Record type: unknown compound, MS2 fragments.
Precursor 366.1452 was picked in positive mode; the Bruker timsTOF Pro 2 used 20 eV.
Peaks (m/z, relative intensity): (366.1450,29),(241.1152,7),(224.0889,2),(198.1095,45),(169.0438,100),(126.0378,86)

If [M+H]+ is correct, the neutral compound is 366.1452 - 1.0073 = 365.1379 Da.
Of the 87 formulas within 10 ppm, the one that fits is C18H21F2N3OS (+1.6 ppm, RDBE 9).
Fragment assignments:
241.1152 C12H15F2N2O+, loss of C6H7NS
198.1095 C11H14F2N+, loss of C7H8N2OS
169.0438 C7H9N2OS+, loss of C11H13F2N
Each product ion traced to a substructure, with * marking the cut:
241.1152 *NC(=O)N1CCCC(c2ccc(F)c(F)c2)C1
198.1095 *N1CCCC(c2ccc(F)c(F)c2)C1
169.0438 *C(=O)NC(C)c1csc(C)n1
Output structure Cc1nc(C(C)NC(=O)N2CCCC(c3ccc(F)c(F)c3)C2)cs1, formula C18H21F2N3OS.
Stereochemistry: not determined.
